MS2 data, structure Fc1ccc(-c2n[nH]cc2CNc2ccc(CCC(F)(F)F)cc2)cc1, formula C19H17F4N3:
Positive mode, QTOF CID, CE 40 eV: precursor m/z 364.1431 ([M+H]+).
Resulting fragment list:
strong (>30%): 202.084 175.067 148.056
medium (5-30%): 364.145 190.085 163.067 158.041 121.045
weak (<5%): 136.055 135.049 119.073 106.066
